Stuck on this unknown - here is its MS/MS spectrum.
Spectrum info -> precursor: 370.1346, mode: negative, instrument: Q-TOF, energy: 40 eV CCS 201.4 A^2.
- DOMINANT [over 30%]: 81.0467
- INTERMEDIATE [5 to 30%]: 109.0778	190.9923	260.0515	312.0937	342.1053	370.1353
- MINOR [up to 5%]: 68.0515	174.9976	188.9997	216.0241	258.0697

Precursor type [M-H]-; M(neutral) = 370.1346 + 1.0073 = 371.1419 Da.
Of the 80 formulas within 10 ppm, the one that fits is C18H21N5O2S (+0.8 ppm, RDBE 11).
Main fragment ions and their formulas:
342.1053 C16H16N5O2S-, loss of ethylene (C2H4)
312.0937 C15H14N5OS-, loss of C3H6O
260.0515 C12H10N3O2S-, loss of C6H10N2
216.0241 C10H6N3OS-, loss of C8H14N2O
109.0778 C6H9N2-, loss of C12H11N3O2S
81.0467 C4H5N2-, loss of C14H15N3O2S
68.0515 C4H6N-, loss of C14H14N4O2S
Substructures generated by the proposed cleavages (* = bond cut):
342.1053 *n1nc(C)cc1C(=O)Nc1ccc2nc(N3CCOCC3)sc2c1
260.0515 *C(=O)Nc1ccc2nc(N3CCOCC3)sc2c1
109.0778 *c1cc(C)nn1CC
81.0467 *c1cc(C)nn1*
Identified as c1c(NC(=O)c2cc(C)nn2CC)ccc2nc(N3CCOCC3)sc12 (molecular formula C18H21N5O2S).
